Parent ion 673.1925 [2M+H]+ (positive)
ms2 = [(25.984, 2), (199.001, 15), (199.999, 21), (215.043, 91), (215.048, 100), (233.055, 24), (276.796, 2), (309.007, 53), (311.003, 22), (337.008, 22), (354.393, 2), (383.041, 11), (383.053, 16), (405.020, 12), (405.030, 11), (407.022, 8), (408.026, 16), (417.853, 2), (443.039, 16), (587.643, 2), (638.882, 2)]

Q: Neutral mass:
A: 336.0922
Q: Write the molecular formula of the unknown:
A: C16H14F2N2O4
Q: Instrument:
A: Bruker timsTOF Pro 2
Q: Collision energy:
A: 60 eV
Q: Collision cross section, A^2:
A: 261.8
